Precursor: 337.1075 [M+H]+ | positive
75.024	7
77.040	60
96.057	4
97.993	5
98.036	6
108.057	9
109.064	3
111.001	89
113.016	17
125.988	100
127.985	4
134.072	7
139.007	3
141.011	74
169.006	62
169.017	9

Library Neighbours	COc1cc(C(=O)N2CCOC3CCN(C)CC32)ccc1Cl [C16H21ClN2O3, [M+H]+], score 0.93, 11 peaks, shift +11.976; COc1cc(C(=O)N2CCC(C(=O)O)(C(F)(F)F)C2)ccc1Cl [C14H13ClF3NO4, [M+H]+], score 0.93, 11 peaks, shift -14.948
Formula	C15H17ClN4O3
Precursor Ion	C15H18ClN4O3+
Fragments	169.006 C8H6ClO2+; 141.011 C7H6ClO+; 111.001 C6H4Cl+
Groups	amide, methoxy, benzene ring, aryl chloride
Smiles	COc1cc(C(=O)NCC2CCC(c3ncn[nH]3)O2)ccc1Cl
Instrument	Bruker timsTOF Pro 2
Collision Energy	60 eV
Ccs	182.2
